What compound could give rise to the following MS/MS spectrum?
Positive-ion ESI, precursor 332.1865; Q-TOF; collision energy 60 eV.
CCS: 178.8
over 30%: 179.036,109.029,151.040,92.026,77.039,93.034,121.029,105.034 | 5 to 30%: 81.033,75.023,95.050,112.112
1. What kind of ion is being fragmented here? [M+H]+
2. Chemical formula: C19H25NO4
3. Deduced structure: C=CCC1N(C(=O)c2cccc(OCC(=O)O)c2)CCCC1(C)C
